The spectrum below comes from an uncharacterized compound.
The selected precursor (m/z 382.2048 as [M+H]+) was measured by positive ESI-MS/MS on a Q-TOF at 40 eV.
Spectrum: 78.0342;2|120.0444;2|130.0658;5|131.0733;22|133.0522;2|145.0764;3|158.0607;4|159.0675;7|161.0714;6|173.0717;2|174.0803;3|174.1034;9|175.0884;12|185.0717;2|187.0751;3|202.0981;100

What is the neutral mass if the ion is [M+H]+? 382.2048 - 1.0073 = 381.1975 Da.
Mass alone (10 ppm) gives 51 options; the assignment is C21H24FN5O, error +2.7 ppm, RDBE 12.
The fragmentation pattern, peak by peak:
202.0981 C11H12N3O+, loss of C10H13FN2
175.0884 C10H11N2O+, loss of C11H14FN3
161.0714 C9H9N2O+, loss of C12H16FN3
Substructure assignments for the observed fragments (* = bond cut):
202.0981 *Cc1c(C)nn(C)c1Oc1cccnc1
Pretty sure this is Cc1nn(C)c(Oc2cccnc2)c1CN1CCN(c2ccccc2F)CC1 - formula checks out as C21H24FN5O.
